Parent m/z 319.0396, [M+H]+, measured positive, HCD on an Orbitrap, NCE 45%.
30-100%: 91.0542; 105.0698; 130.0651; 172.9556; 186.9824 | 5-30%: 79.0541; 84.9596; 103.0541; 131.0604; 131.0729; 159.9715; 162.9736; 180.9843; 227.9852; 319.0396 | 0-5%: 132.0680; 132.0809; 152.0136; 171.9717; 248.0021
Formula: C16H12Cl2N2O
Tentative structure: Clc1ccc(-c2nnc(CCc3ccccc3)o2)c(Cl)c1
